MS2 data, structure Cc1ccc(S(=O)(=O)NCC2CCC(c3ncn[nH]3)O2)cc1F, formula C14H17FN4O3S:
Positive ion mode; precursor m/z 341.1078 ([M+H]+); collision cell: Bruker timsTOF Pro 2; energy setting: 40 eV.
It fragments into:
  83.0483(0.09) C5H7O+
  96.0560(0.07) C4H6N3+
  98.0356(0.19)
  107.0605(0.06) C6H7N2+
  108.0564(0.29)
  109.0455(1.00) C7H6F+
  110.0718(0.10) C5H8N3+
  120.0562(0.10)
  122.0720(0.26)
  133.0644(0.36)
  134.0722(0.57)
  137.0520(0.12)
  138.0671(0.06)
  150.0907(0.07)
  152.0821(0.11) C7H10N3O+
  173.0074(0.55) C7H6FO2S+
CCS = 176.3
